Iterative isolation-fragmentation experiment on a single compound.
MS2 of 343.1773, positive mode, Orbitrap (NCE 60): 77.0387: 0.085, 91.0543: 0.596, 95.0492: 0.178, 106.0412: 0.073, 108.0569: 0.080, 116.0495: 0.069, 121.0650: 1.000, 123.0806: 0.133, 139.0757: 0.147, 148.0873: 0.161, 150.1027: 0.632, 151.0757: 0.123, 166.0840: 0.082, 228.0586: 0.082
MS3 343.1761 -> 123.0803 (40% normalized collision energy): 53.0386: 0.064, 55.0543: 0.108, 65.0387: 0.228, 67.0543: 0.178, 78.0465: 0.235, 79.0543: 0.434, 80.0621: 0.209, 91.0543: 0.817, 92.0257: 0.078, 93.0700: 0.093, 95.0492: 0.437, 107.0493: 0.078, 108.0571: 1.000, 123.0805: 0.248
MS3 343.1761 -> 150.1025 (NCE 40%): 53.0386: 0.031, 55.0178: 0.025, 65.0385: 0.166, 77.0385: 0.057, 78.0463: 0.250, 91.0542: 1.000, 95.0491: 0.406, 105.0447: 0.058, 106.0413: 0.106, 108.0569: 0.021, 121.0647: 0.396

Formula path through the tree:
C18H23N4O3+ -(C10H12N4O2)-> C8H11O+
C18H23N4O3+ -(C10H11NO3)-> C8H12N3+
Question: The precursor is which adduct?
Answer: [M+H]+
Question: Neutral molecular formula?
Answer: C18H22N4O3
Question: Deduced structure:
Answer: C1CCN(c2nccc(C(=O)NCc3cc(OC)ccc3OC)n2)C1
